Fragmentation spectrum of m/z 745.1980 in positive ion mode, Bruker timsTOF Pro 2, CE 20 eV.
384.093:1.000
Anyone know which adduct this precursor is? [2M+Na]+
Neutral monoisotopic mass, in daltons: 361.1038
Which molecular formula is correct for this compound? C18H14F3N3O2
State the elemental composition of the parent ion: C36H28F6N6NaO4+
